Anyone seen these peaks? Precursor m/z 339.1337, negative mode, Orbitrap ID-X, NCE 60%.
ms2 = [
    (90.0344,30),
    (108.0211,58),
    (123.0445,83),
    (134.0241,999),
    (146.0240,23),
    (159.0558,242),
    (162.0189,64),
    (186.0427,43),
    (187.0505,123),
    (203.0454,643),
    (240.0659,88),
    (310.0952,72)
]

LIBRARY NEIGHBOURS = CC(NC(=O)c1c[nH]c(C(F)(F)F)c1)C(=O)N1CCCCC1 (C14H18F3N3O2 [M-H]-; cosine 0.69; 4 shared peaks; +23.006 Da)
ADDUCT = [M-H]-
NEUTRAL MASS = 340.1423
CANDIDATE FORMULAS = C12H17FN8O3 (+0.6 ppm), C18H23F2O2P (+1.8 ppm), C8H21F4N6O2P (+2.9 ppm), C19H20N2O4 (-3.9 ppm), C7H17F5N8O2 (+4.4 ppm); 33 CHNOPSFCl formulas within 5 ppm
FORMULA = C19H20N2O4
RDBE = 11
SMILES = CCOc1ccc(-c2n[nH]c(C)c2Oc2cccc(OC)c2)c(O)c1
